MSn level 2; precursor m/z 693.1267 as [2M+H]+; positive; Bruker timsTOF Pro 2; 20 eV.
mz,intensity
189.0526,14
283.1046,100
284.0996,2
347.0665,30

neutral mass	346.0599
formula	C14H13F3N2O3S
rdbe	8
